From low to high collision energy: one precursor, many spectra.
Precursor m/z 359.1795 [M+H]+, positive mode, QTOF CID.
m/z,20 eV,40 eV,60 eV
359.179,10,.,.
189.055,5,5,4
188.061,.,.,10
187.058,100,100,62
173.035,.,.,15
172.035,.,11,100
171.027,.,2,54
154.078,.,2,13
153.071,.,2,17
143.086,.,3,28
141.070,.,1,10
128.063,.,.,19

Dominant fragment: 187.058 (C12H11S+) at low energy, 172.035 (C11H8S+) at high energy.
{"fragments": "187.058 C12H11S+, 172.035 C11H8S+, 171.027 C11H7S+", "formula": "C20H26N2O2S", "smiles": "Cc1ccc(C(NC(=O)CN2CCOCC2(C)C)c2cccs2)cc1"}
